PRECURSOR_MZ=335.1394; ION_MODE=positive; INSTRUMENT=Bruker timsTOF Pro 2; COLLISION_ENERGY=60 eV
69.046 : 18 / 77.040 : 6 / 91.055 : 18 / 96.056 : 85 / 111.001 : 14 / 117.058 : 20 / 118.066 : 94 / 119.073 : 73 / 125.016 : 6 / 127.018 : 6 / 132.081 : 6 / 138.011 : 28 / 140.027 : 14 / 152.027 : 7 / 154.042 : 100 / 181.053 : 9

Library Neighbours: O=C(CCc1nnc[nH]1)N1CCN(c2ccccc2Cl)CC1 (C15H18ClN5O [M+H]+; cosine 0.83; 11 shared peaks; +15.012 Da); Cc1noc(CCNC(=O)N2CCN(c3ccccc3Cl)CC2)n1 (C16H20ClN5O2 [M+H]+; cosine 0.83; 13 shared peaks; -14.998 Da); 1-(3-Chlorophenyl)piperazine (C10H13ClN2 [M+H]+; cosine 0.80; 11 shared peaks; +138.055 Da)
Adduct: [M+H]+
Formula: C15H19ClN6O
Fragments: 154.042 C8H9ClN+, 118.066 C8H8N+, 96.056 C4H6N3+
Smiles: Cn1cnc(CNC(=O)N2CCN(c3ccccc3Cl)CC2)n1
Name: 4-(2-chlorophenyl)-N-[(1-methyl-1H-1,2,4-triazol-3-yl)methyl]piperazine-1-carboxamide
